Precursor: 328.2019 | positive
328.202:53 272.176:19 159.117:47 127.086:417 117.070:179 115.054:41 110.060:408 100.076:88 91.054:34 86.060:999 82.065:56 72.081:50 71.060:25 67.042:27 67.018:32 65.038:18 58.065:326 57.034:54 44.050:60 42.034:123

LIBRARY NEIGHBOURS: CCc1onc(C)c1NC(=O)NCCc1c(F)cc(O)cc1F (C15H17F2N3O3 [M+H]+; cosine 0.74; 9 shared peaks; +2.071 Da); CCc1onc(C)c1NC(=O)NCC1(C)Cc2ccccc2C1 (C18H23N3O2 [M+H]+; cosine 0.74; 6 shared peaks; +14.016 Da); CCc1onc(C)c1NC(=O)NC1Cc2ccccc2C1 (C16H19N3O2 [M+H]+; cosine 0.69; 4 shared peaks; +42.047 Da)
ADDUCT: [M+H]+
NEUTRAL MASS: 327.1947
CANDIDATE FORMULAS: C19H25N3O2 (-0.2 ppm), C11H27ClFN7O (-1.0 ppm), C14H28F3N3S (-3.0 ppm), C16H26FN3O3 (-3.7 ppm), C12H22FN9O (+4.6 ppm); 13 CHNOPSFCl formulas within 5 ppm
FORMULA: C19H25N3O2
RDBE: 9
GROUPS: urea; benzene ring
SMILES: CCc1onc(C)c1NC(=O)NCC1CCc2ccccc2CC1
INSTRUMENT: Orbitrap ID-X, MSn scans merged into one pseudo-MS2
COLLISION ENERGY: stepped or merged NCE 20/30/40/60
